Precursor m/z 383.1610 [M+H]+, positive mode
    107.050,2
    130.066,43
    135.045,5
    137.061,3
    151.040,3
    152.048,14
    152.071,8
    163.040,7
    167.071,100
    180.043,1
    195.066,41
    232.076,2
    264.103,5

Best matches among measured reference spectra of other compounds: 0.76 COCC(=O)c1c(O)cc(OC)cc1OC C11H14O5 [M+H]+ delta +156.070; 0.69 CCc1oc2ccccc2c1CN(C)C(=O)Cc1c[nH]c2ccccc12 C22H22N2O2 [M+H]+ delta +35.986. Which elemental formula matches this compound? C21H22N2O5. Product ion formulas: 195.066 C10H11O4+; 167.071 C9H11O3+; 163.040 C9H7O3+; 152.071 C8H10NO2+; 151.040 C8H7O3+; 135.045 C8H7O2+; 130.066 C9H8N+. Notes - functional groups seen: ester, amide, phenol, methoxy, benzene ring, indole. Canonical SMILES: COC(=O)C(NC(=O)CCc1c[nH]c2ccccc12)c1ccc(OC)c(O)c1. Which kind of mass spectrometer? Bruker timsTOF Pro 2. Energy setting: 40 eV. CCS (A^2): 185.5.
